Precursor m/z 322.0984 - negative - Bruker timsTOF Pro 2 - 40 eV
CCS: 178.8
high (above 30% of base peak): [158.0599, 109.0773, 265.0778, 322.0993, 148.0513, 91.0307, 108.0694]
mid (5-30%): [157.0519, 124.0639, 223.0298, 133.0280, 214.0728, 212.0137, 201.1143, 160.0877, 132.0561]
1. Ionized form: [M-H]-
2. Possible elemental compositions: C13H17N5O3S (+1.4 ppm), C13H17F4N3S (-7.0 ppm), C11H22ClF3NO2P (+8.7 ppm), C9H19F2NO9 (+8.9 ppm); 55 CHNOPSFCl formulas within 10 ppm
3. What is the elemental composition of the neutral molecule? C13H17N5O3S
4. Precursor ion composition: C13H16N5O3S-
5. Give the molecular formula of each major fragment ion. 265.0778 C11H13N4O2S-, 223.0298 C8H7N4O2S-, 212.0137 C7H6N3O3S-, 148.0513 C7H6N3O-, 132.0561 C7H6N3-, 109.0773 C6H9N2-, 108.0694 C6H8N2-, 91.0307 C5H3N2-
6. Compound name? N-methyl-2-[1-(propan-2-yl)-1H-imidazole-4-sulfonamido]pyridine-3-carboxamide
7. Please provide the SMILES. CNC(=O)c1cccnc1NS(=O)(=O)c1cn(C(C)C)cn1
